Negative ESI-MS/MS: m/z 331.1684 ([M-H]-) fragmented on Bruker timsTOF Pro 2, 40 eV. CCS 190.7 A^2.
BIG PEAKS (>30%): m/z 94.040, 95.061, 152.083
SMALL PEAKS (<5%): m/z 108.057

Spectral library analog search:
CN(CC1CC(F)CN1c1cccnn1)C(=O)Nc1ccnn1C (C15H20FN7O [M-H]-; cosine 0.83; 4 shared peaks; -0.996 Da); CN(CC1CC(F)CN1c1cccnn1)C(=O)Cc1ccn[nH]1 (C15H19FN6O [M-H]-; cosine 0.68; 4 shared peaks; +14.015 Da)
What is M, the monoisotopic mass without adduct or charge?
332.1761
Which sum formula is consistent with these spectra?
C16H21FN6O
Enter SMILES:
CCc1cc(C(=O)N(C)CC2CC(F)CN2c2ccncn2)[nH]n1
